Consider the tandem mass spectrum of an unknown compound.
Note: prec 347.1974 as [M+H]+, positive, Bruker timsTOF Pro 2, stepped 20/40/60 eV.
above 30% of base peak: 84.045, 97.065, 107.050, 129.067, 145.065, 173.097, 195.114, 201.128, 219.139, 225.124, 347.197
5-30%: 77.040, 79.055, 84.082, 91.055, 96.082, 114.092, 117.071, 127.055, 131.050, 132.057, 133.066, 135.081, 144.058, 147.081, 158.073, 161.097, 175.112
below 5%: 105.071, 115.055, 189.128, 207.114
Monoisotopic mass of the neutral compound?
346.1893
Precursor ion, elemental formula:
C19H27N2O4+
Determine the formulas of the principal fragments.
225.124 C11H17N2O3+; 173.097 C12H13O+; 107.050 C7H7O+
State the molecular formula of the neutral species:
C19H26N2O4
Sum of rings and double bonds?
8
Substructures:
amide, lactam, benzene ring
What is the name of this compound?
N-{[4-(4-ethoxyphenyl)oxan-4-yl]methyl}-5-oxopyrrolidine-2-carboxamide
Tentative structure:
CCOc1ccc(C2(CNC(=O)C3CCC(=O)N3)CCOCC2)cc1
